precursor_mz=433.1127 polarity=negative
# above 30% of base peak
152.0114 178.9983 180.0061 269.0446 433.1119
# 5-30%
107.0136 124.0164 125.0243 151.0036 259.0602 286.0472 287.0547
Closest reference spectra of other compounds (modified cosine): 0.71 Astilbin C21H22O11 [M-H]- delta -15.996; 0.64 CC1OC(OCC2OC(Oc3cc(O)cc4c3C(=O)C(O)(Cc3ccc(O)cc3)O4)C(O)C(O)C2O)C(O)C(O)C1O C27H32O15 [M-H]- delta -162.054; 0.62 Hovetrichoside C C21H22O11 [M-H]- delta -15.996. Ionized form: [M-H]-. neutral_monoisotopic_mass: 434.1213. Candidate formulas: C17H26F4O4S2 (-2.0 ppm), C20H21Cl2FN6 (+2.5 ppm), C21H22O10 (-3.0 ppm), C15H20F2N6O5S (+3.6 ppm); 136 CHNOPSFCl formulas within 5 ppm. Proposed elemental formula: C21H22O10. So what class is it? Flavonoid glycosides. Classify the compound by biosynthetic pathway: Shikimates and Phenylpropanoids > Flavonoids > Dihydroflavonols. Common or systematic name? Engeletin. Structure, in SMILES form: CC1OC(OC2C(=O)c3c(O)cc(O)cc3OC2c2ccc(O)cc2)C(O)C(O)C1O. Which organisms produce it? Vitis vinifera, Smilax glabra and 3 more. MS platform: Orbitrap ID-X. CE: merged NCE 20/30/60.
